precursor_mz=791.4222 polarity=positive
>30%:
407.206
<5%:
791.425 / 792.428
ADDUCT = [2M+Na]+
FORMULA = C21H28N4O3
PRECURSOR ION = C42H56N8NaO6+
FRAGMENTS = 407.206 C21H28N4NaO3+
INSTRUMENT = Bruker timsTOF Pro 2
COLLISION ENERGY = stepped 20/40/60 eV
CCS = 286.4
